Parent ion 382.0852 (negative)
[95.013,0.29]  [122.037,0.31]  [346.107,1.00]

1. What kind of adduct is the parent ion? [M+Cl]-
2. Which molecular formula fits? C21H17NO4
3. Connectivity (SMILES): COc1cc(OC)cc(C(=O)Nc2ccc3c(c2)oc2ccccc23)c1
4. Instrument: Orbitrap ID-X
5. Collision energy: merged NCE 15/20/60
